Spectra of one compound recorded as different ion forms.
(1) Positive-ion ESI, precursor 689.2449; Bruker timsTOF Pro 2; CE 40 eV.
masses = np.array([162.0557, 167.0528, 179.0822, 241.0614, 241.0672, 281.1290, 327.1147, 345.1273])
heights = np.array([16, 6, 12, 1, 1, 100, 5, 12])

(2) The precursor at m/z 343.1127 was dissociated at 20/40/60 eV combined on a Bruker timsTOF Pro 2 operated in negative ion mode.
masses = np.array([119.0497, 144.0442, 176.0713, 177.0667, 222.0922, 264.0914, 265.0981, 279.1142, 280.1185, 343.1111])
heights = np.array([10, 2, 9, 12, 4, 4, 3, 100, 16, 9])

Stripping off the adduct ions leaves 344.1188 from 689.2449 as [2M+H]+, 344.1200 from 343.1127 as [M-H]-.
1. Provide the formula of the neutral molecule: C18H20N2O3S
2. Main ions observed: from the [2M+H]+ precursor, 281.1290 C17H17N2O2+; 179.0822 C9H11N2O2+; 167.0528 C9H11OS+; 162.0557 C9H8NO2+
3. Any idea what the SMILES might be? CNC(=O)c1cccc(C(=O)NC(CS(C)=O)c2ccccc2)c1
